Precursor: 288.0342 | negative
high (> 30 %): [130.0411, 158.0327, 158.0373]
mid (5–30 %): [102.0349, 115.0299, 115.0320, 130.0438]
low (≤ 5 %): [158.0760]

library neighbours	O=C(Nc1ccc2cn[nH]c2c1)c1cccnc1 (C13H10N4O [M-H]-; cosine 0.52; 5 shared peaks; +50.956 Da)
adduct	[M-H]-
candidate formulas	C14H9ClFN3O (-1.2 ppm), C14H11NO4S (+2.1 ppm), C8H13F2NO6S (-5.8 ppm), C7H11F3N3O4P (-8.5 ppm); 45 CHNOPSFCl formulas within 10 ppm
formula	C14H9ClFN3O
smiles	O=C(Nc1ccc2cn[nH]c2c1)c1c(F)cccc1Cl
instrument	Bruker timsTOF Pro 2
collision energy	60 eV
ccs	164.9
